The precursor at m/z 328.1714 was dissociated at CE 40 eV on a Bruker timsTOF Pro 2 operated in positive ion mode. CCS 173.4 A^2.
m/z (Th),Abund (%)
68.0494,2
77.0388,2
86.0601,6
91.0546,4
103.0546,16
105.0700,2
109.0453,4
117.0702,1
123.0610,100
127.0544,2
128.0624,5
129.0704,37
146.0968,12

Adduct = [M+H]+
Formula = C20H22FNO2
Precursor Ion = C20H23FNO2+
Groups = amide, alcohol, benzene ring, pyrrolidine, aryl fluoride
Smiles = CC(CC(=O)N1CC(O)CC1c1ccccc1)c1ccc(F)cc1
